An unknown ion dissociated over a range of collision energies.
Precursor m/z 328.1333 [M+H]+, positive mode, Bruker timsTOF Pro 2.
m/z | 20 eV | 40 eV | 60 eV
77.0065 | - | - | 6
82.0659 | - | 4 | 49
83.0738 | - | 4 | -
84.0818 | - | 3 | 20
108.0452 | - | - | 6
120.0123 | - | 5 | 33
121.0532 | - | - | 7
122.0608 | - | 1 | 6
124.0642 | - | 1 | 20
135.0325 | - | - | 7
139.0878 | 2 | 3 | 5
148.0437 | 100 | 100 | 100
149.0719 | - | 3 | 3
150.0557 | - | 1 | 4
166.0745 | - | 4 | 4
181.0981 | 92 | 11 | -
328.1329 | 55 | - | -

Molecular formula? C14H21N3O4S
Resolved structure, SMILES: COc1ccc(N(C)C(=O)CC2CS(=O)(=O)CCN2C)cn1
